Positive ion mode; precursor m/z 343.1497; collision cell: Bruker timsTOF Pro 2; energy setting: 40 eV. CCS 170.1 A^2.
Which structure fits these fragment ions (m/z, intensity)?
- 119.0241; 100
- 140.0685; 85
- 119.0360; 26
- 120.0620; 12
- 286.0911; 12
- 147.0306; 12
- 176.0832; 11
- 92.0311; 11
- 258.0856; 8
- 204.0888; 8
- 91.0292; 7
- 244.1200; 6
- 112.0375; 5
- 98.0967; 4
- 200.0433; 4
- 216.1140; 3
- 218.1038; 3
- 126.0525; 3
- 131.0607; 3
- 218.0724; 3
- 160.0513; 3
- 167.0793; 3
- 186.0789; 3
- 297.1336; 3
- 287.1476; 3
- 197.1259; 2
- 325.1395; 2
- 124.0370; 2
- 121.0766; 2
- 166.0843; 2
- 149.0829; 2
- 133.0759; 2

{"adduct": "[M+H]+", "neutral_mass": "342.1416", "precursor_ion": "C14H18F3N6O+", "fragments": "286.0911 C11H11F3N5O+; 147.0306 C6H3N4O+; 140.0685 C5H9F3N+; 120.0620 C5H8F2N+; 92.0311 C3H4F2N+", "formula": "C14H17F3N6O", "rdbe": "8", "groups": "amide; tertiary amine; pyridine; piperazine; trifluoromethyl", "smiles": "CC1CN(C(=O)c2ccc3[nH]nnc3n2)CC(C)N1CC(F)(F)F", "name": "(2R,6S)-2,6-dimethyl-4-{1H-[1,2,3]triazolo[4,5-b]pyridine-5-carbonyl}-1-(2,2,2-trifluoroethyl)piperazine"}
